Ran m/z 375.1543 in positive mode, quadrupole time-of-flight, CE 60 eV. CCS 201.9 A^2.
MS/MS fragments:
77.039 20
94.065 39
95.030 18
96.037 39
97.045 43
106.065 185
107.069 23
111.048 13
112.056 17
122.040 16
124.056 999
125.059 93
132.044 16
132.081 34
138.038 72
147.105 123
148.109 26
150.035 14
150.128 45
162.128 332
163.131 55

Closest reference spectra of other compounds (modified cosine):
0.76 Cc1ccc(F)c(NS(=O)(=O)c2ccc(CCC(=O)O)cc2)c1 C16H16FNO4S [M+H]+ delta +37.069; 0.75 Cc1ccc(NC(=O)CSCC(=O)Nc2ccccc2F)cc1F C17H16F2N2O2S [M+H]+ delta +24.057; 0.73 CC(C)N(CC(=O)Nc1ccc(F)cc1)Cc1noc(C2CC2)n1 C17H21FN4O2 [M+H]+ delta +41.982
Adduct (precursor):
[M+H]+
Assigned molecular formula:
C20H23FN2O2S
Give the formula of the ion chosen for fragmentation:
C20H24FN2O2S+
Fragment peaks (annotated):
162.128 C11H16N+; 150.128 C10H16N+; 147.105 C10H13N+; 138.038 C7H8NS+; 124.056 C7H7FN+; 106.065 C7H8N+; 97.045 C6H6F+; 94.065 C6H8N+
Loss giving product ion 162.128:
C9H8FNO2S
Compound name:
N-(4-tert-butylphenyl)-2-({[(4-fluorophenyl)carbamoyl]methyl}sulfanyl)acetamide
Q: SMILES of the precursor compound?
CC(C)(C)c1ccc(NC(=O)CSCC(=O)Nc2ccc(F)cc2)cc1
